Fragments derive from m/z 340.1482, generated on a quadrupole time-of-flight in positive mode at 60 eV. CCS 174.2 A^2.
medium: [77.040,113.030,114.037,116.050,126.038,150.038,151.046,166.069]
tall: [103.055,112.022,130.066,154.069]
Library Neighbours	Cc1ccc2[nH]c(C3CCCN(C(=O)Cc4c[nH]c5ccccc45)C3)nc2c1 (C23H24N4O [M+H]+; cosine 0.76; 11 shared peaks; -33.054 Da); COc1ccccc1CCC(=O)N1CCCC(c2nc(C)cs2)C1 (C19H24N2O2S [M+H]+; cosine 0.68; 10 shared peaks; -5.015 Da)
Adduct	[M+H]+
Candidate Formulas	C19H21N3OS (+1.2 ppm), C17H26NO2PS (-3.7 ppm), C21H22ClNO (+5.7 ppm), C12H18FN9S (+5.7 ppm); 49 CHNOPSFCl formulas within 10 ppm
Formula	C19H21N3OS
Groups	amide; nitrile; benzene ring; piperidine; thiazole
Smiles	Cc1csc(C2CCCN(C(=O)CCc3ccc(C#N)cc3)C2)n1
Name	4-{3-[3-(4-methyl-1,3-thiazol-2-yl)piperidin-1-yl]-3-oxopropyl}benzonitrile
